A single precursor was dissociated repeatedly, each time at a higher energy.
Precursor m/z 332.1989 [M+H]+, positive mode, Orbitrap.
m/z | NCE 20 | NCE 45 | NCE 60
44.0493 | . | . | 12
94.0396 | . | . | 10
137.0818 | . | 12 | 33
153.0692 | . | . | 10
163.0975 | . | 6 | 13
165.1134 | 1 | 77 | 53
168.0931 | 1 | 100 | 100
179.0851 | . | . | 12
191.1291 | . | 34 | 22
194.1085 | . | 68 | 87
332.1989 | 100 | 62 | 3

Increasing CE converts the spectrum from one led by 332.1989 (C16H23FN7+) to one led by 168.0931 (C8H11FN3+).
FRAGMENTS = 194.1085 C10H13FN3+; 191.1291 C10H15N4+; 168.0931 C8H11FN3+; 165.1134 C8H13N4+; 163.0975 C8H11N4+; 137.0818 C6H9N4+; 94.0396 C4H4N3+; 44.0493 C2H6N+
FORMULA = C16H22FN7
SMILES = CCNc1nccc(N2CCN(c3ncnc(CC)c3F)CC2)n1
